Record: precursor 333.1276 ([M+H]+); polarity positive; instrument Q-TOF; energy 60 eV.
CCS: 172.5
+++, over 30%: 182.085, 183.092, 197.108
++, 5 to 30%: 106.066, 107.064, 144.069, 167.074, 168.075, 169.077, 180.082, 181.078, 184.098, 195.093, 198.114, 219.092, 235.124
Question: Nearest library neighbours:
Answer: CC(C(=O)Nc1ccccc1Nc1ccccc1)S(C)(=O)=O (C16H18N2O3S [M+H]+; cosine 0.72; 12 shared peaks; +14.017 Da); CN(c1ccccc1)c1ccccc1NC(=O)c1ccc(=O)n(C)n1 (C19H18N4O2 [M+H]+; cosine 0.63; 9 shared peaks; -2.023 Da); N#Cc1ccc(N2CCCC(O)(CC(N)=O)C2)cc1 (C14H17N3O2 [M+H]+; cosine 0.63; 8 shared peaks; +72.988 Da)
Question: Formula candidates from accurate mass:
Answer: C17H20N2O3S (+2.6 ppm), C13H19F2N4O2P (-3.1 ppm), C14H18F2N2O5 (+5.9 ppm); 75 CHNOPSFCl formulas within 10 ppm
Question: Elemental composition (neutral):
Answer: C17H20N2O3S
Question: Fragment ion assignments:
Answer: 235.124 C16H15N2+, 219.092 C15H11N2+, 197.108 C13H13N2+, 195.093 C13H11N2+, 183.092 C12H11N2+, 180.082 C13H10N+, 106.066 C7H8N+
Question: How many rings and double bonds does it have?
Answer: 9
Question: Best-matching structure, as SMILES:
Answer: CC(C(=O)Nc1ccccc1N(C)c1ccccc1)S(C)(=O)=O
Question: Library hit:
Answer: 2-methanesulfonyl-N-{2-[methyl(phenyl)amino]phenyl}propanamide
